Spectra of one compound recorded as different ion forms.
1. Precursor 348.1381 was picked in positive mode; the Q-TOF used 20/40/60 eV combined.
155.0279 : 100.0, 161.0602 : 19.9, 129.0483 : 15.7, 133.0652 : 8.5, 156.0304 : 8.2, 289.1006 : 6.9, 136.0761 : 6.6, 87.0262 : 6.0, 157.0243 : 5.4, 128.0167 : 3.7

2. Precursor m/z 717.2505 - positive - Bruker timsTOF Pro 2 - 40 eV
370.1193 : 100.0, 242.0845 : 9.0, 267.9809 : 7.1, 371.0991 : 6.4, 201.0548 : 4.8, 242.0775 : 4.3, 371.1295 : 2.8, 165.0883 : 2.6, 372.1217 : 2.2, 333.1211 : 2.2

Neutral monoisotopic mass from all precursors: 347.1308 from 348.1381 as [M+H]+, 347.1306 from 717.2505 as [2M+Na]+.
1. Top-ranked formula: C17H21N3O3S
2. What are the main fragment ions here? from the [M+H]+ precursor, 289.1006 C15H17N2O2S+; 161.0602 C10H9O2+; 155.0279 C6H7N2OS+; 133.0652 C9H9O+; 129.0483 C5H9N2S+
3. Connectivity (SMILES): c1(OC)ccc(C(CC(=O)Nc2nc(C)c(C)s2)NC(C)=O)cc1
4. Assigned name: N-(4,5-dimethyl-1,3-thiazol-2-yl)-3-acetamido-3-(4-methoxyphenyl)propanamide
